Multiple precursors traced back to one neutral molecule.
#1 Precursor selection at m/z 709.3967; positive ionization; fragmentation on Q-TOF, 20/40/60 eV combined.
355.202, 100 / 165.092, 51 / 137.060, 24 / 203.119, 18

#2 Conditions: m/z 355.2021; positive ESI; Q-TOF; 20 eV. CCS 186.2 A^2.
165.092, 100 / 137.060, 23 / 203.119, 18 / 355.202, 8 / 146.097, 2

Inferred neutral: 354.1947 from 709.3967 as [2M+H]+, 354.1948 from 355.2021 as [M+H]+
1. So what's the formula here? C21H26N2O3
2. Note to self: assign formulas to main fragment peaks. from the [M+H]+ precursor, 203.119 C12H15N2O+, 165.092 C10H13O2+, 137.060 C8H9O2+
3. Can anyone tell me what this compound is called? rac-1-[(4-ethoxy-3-methoxyphenyl)methyl]-3-[(1R,2S)-1-methyl-2,3-dihydro-1H-inden-2-yl]urea
4. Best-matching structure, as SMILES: O(CC)c1ccc(CNC(=O)NC2Cc3ccccc3C2C)cc1OC
